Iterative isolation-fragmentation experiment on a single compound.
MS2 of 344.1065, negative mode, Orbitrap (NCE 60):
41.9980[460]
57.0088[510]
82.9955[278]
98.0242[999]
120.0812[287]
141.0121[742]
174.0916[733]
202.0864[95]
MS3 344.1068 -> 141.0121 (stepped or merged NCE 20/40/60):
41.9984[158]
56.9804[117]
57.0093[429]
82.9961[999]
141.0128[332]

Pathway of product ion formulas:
C17H18N3O3S- -(C12H13NO2)-> C5H5N2OS-
ADDUCT: [M-H]-
FORMULA: C17H19N3O3S
SMILES: Cc1ccc(NC(=O)CCC(=O)NNC(=O)c2cccs2)cc1C
